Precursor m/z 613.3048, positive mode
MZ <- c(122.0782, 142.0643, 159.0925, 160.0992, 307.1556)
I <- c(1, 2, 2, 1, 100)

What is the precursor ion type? [2M+H]+. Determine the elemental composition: C18H18N4O. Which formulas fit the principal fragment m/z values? 307.1556 C18H19N4O+. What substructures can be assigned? amide, benzene ring, pyridine, imidazole. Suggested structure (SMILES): O=C(NCc1ccc2ncccc2c1)C1CCn2cncc2C1. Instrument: Bruker timsTOF Pro 2. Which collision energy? 60 eV. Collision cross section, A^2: 229.0.
